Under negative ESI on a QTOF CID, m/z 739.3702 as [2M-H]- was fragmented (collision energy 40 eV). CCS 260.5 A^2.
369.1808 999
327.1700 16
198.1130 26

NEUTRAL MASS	370.1893
FORMULA	C21H26N2O4
PRECURSOR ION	C42H51N4O8-
FRAGMENTS	369.1808 C21H25N2O4-
GROUPS	carboxylic acid, amide, benzene ring, piperidine
SMILES	C(=O)(O)CCC1CCCN(C(=O)CC2c3ccccc3C=CN2C(C)=O)C1
